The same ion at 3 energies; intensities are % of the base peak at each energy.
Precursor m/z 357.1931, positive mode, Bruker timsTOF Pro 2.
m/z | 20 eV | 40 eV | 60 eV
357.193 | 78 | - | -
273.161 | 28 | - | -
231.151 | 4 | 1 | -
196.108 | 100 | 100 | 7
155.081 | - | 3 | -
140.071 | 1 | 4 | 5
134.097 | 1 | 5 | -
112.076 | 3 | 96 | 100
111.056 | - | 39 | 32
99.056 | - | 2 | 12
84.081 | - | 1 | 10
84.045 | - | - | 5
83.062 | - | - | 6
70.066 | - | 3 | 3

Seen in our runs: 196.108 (C9H14N3O2+) tops the low-energy scan, 112.076 (C6H10NO+) tops the high-energy scan.
Adduct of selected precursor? [M+H]+
Annotated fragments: 273.161 C16H21N2O2+, 196.108 C9H14N3O2+, 112.076 C6H10NO+, 111.056 C5H7N2O+, 99.056 C4H7N2O+
From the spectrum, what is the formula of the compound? C19H24N4O3
SMILES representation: Cc1nnc(C2CN(CC(=O)N3CCc4ccccc4C3)CC(C)O2)o1
